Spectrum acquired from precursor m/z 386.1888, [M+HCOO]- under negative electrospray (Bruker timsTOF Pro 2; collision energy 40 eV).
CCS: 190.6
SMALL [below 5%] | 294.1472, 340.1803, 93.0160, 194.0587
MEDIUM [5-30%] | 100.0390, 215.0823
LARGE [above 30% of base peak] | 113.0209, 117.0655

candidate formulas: C10H22F3N9O (+1.9 ppm), C17H25F2N3O2 (-2.6 ppm), C12H28FN5O3S (+2.7 ppm), C14H26F3N3O3 (-5.9 ppm); 30 CHNOPSFCl formulas within 10 ppm
formula: C17H25F2N3O2
fragments: 215.0823 C12H11N2O2-; 117.0655 C4H9N2O2-; 113.0209 C6H3F2-; 100.0390 C4H6NO2-
rdbe: 6
smiles: CC(C)N1CCC(NC(=O)NCCCO)C1c1ccc(F)c(F)c1
